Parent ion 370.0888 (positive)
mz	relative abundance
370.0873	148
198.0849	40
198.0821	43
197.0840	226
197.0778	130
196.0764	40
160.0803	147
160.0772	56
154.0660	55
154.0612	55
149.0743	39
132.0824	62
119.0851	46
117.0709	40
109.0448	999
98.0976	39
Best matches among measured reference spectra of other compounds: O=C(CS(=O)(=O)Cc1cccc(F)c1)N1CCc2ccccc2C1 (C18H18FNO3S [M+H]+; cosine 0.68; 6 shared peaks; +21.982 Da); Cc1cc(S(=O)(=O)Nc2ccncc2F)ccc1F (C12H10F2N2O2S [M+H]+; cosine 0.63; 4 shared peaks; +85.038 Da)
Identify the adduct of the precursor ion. [M+Na]+
Neutral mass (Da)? 347.0991
Proposed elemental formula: C18H18FNO3S
Loss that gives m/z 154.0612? C9H9FO3S
Substructure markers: 109.0448 = fluorobenzyl
Which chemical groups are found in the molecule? amide; sulfone; benzene ring; aryl fluoride
Canonical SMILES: c1(CS(=O)(=O)CC(=O)N2CCc3ccccc3C2)ccccc1F
Instrument: Bruker timsTOF Pro 2
Which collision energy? 40 eV
Collision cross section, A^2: 187.4
